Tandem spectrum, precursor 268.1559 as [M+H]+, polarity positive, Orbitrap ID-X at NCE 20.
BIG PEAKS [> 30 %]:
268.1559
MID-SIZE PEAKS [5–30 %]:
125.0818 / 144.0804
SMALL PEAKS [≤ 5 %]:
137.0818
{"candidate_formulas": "C15H17N5 (+0.9 ppm), C11H22FNO5 (+1.6 ppm), C12H26FNS2 (-1.7 ppm), C7H21N7O2S (+3.3 ppm), C12H18FN5O (-3.4 ppm)", "formula": "C15H17N5", "smiles": "Cc1cc(N)nc(NCCc2c[nH]c3ccccc23)n1"}
